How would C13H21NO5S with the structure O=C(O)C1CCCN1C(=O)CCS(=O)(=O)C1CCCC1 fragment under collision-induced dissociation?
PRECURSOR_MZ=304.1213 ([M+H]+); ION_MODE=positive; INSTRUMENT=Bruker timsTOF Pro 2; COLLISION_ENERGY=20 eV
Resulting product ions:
tall (above 30% of base peak): [258.116]
medium (5-30%): [304.122 286.112 218.049 189.059 170.082 124.077 120.996 116.072 70.066]
short (below 5%): [152.072 102.986]
CCS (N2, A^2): 168.2
